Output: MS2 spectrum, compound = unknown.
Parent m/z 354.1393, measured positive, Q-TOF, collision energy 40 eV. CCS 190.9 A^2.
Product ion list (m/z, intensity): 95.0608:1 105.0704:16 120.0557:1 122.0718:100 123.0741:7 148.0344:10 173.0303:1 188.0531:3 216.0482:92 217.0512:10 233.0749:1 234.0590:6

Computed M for [M+H]+: 354.1393 - 1.0073 = 353.1320
68 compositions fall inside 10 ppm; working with C18H19N5OS (+2.8 ppm; RDBE 12).
How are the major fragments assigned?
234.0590 C10H10N4OS+, loss of C8H10N
216.0482 C12H10NOS+, loss of C6H10N4
188.0531 C11H10NS+, loss of C7H10N4O
122.0718 C6H8N3+, loss of C12H12N2OS
105.0704 C8H9+, loss of C10H11N5OS
Each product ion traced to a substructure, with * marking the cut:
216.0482 *C(=O)c1csc(Cc2ccc(C)cc2)n1
188.0531 *c1csc(Cc2ccc(C)cc2)n1
122.0718 *C1CCCn2ncnc21
105.0704 *Cc1ccc(C)cc1
The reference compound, Cc1ccc(Cc2nc(C(=O)NC3CCCn4ncnc43)cs2)cc1, has the formula C18H19N5OS.
